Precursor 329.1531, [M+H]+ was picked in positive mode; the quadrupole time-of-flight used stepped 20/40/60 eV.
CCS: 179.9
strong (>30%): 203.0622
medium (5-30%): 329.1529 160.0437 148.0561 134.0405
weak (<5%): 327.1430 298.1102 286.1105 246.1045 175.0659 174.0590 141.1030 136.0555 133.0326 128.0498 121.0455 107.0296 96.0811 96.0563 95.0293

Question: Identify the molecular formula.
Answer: C16H17FN6O
Question: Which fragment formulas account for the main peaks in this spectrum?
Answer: 298.1102 C15H13FN5O+; 203.0622 C11H8FN2O+; 160.0437 C9H5FN2+
Question: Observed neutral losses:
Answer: CH5N (methylamine) to 298.1102
Question: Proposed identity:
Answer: 1-(4-fluorophenyl)-N,5-dimethyl-N-[(4-methyl-4H-1,2,4-triazol-3-yl)methyl]-1H-pyrazole-3-carboxamide
Question: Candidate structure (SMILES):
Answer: Cc1cc(C(=O)N(C)Cc2nncn2C)nn1-c1ccc(F)cc1
